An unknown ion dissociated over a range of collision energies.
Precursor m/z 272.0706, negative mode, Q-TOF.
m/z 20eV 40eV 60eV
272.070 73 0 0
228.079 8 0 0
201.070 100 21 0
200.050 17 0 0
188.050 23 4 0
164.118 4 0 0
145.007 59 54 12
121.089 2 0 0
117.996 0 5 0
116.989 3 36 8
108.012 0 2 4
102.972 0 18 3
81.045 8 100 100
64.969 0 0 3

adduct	[M-H]-
formula	C10H15N3O4S
name	1-(N-ethyl-1-methyl-1H-pyrazole-4-sulfonamido)cyclopropane-1-carboxylic acid
smiles	n1(C)cc(S(=O)(=O)N(CC)C2(C(=O)O)CC2)cn1
